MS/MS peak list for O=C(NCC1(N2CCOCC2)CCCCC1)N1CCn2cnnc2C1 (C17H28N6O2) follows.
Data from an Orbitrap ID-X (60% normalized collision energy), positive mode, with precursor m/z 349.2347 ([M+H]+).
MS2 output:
67.0542, 320 C5H7+
70.0400, 208 C2H4N3+
95.0855, 736 C7H11+
100.0506, 208
123.0666, 275 C5H7N4+
125.0822, 999 C5H9N4+
168.0882, 456 C6H10N5O+
169.0722, 243
